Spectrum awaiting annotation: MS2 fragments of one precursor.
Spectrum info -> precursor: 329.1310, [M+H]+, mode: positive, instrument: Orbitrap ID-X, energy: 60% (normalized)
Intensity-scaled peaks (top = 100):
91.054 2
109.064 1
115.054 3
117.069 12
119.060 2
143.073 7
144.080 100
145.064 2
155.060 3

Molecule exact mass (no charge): 328.1245. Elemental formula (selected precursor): C18H21N2O2S+. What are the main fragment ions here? 144.080 C10H10N+; 143.073 C10H9N+. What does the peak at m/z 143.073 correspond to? C10H9N+. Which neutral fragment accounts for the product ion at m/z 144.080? C8H11NO2S. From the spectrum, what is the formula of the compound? C18H20N2O2S. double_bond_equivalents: 10. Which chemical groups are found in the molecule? sulfonamide; benzene ring; indole. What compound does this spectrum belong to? N-[2-(1H-indol-3-yl)ethyl]-N,4-dimethylbenzenesulfonamide. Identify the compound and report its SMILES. Cc1ccc(S(=O)(=O)N(C)CCc2c[nH]c3ccccc23)cc1.
